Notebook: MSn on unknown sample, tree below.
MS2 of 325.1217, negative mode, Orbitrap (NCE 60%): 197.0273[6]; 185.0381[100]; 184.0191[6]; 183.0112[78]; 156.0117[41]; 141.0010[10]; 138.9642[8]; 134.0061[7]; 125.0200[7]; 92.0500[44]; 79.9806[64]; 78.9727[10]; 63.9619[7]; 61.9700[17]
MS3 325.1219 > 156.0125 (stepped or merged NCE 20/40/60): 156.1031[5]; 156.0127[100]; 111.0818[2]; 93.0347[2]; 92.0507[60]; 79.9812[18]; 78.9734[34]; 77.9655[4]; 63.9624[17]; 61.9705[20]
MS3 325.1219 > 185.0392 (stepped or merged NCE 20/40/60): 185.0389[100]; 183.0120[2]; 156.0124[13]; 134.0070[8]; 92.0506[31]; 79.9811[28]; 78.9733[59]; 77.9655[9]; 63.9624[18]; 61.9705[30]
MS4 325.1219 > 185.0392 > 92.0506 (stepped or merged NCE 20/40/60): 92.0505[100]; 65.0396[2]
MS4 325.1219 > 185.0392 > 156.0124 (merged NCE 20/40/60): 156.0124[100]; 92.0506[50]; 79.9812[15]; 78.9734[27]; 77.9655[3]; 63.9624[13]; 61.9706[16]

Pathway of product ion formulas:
C15H21N2O4S- -(C9H15NO2)-> C6H6NO2S-
C15H21N2O4S- -(C8H12O2)-> C7H9N2O2S- -(CH3NO2S)-> C6H6N-
C15H21N2O4S- -(C8H12O2)-> C7H9N2O2S- -(CH3N)-> C6H6NO2S-
{"adduct": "[M-H]-", "formula": "C15H22N2O4S", "smiles": "NS(=O)(=O)c1ccccc1CNC(=O)C(O)C1CCCCC1"}
